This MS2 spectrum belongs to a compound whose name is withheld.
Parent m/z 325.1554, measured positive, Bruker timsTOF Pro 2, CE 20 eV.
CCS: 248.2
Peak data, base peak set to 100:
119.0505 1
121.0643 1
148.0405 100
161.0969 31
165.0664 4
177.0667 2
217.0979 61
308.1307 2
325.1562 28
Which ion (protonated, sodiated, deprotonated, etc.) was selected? [M+H]+
Give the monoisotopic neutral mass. 324.1474
Molecular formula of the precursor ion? C19H21N2O3+
Identify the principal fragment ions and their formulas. 217.0979 C12H13N2O2+; 161.0969 C11H13O+; 148.0405 C8H6NO2+
Peak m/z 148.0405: C8H6NO2+
How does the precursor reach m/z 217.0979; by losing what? C7H8O
Deduce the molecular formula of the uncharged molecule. C19H20N2O3
Total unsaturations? 11
Substructures: amide; methoxy; benzene ring; pyrrolidine
Predicted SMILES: COc1ccccc1C1CCCN1C(=O)c1cccc(C(N)=O)c1
